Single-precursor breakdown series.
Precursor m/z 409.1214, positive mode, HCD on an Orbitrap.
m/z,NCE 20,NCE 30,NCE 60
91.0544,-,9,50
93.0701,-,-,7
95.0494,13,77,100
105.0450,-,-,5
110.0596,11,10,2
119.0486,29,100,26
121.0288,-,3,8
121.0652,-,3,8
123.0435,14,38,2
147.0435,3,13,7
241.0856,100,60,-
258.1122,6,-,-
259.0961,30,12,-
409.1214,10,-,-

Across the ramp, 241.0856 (C15H13O3+) is the base peak at the low end and 95.0494 (C6H7O+) at the high end.
Q: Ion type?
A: [M+H]+
Q: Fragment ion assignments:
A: 241.0856 C15H13O3+, 147.0435 C9H7O2+, 123.0435 C7H7O2+, 119.0486 C8H7O+, 110.0596 C6H8NO+, 95.0494 C6H7O+, 91.0544 C7H7+
Q: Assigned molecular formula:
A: C22H20N2O4S
Q: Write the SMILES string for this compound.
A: C(COc1ccccc1C(=O)NC(=S)Nc1ccccc1O)Oc1ccccc1
